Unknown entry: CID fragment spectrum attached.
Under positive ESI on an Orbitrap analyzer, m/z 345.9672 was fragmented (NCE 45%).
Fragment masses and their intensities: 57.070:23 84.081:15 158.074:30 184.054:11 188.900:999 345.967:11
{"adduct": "[M+H]+", "neutral_mass": "344.9605", "precursor_ion": "C11H13BrN3OS2+", "fragments": "188.900 C5H2BrOS+, 158.074 C6H12N3S+", "diagnostic_ions": "57.070 = butyl cation", "formula": "C11H12BrN3OS2", "rdbe": "7", "groups": "amide; thiophene; aryl bromide", "smiles": "CC(C)(C)c1nnc(NC(=O)c2sccc2Br)s1"}
